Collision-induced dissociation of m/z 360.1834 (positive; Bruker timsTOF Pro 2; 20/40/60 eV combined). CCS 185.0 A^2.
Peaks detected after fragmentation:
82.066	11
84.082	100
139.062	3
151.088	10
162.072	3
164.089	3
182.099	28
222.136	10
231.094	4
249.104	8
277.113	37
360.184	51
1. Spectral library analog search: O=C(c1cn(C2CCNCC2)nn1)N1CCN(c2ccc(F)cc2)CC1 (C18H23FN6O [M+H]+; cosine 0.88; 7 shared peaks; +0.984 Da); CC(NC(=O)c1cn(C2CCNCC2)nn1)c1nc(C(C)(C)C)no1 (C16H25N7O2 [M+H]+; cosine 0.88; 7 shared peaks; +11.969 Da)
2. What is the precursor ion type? [M+H]+
3. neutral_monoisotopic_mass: 359.1758
4. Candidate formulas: C20H26ClN3O (-0.9 ppm), C18H22FN5O2 (+1.0 ppm), C16H27FN3O3P (-3.6 ppm), C13H29NO10 (-8.4 ppm); 51 CHNOPSFCl formulas within 10 ppm
5. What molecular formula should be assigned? C18H22FN5O2
6. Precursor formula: C18H23FN5O2+
7. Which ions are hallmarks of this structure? 84.082 = tetrahydropyridinium (piperidine type)
8. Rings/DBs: 10
9. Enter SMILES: O=C(c1cn(C2CCNCC2)nn1)N1CCOC(c2ccccc2F)C1
